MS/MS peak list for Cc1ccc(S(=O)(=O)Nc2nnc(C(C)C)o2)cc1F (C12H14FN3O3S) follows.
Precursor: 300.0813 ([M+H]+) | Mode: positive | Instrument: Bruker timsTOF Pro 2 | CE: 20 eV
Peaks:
<m_z>109.045 137.052 173.007 300.082</m_z>
<i>0.37 0.07 0.70 1.00</i>
<annotation>"C7H6F+" "" "C7H6FO2S+" "C12H15FN3O3S+"</annotation>
Collision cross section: 166.7
